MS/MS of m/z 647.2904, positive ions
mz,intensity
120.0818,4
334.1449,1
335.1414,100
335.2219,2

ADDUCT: [2M+Na]+
FORMULA: C15H24N2O3S
FRAGMENTS: 120.0818 C8H10N+
SMILES: CC(C)NS(=O)(=O)Cc1ccccc1CNC(=O)C(C)C
INSTRUMENT: Bruker timsTOF Pro 2
COLLISION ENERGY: stepped 20/40/60 eV
CCS: 242.9
